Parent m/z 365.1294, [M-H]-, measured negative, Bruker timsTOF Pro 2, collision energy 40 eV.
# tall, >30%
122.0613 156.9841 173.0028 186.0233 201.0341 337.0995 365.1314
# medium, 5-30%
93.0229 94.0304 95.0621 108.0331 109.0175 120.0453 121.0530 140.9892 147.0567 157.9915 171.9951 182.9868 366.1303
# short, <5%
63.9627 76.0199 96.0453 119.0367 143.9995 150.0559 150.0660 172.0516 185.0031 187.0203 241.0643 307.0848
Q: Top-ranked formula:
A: C16H22N4O4S
Q: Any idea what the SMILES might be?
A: CCOc1ccc(S(=O)(=O)NC2CCOC2c2cnn(CC)c2)cn1
